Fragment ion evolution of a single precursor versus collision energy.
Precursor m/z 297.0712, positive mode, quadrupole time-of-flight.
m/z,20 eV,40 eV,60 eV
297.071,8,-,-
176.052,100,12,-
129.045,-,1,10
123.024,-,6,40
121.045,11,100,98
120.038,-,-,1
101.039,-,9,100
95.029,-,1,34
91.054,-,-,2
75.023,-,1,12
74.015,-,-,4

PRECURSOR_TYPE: [M+H]+
Interpreted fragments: 176.052 C10H7FNO+, 95.029 C6H4F+, 75.023 C6H3+
Top-ranked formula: C13H13FN2O3S
Structure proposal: O=S1(=O)CCCN1Cc1ncc(-c2cccc(F)c2)o1
